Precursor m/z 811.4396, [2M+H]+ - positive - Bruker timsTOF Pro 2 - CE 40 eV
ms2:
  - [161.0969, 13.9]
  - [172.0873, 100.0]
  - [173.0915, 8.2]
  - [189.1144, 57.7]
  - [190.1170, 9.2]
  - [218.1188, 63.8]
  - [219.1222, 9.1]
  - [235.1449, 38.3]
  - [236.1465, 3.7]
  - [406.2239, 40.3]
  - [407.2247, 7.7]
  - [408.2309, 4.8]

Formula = C23H27N5O2
Fragments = 218.1188 C13H16NO2+; 189.1144 C10H13N4+; 172.0873 C10H10N3+
Smiles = CC(NC(=O)CNC(=O)c1ccc(C(C)(C)C)cc1)c1ccc(-n2cncn2)cc1
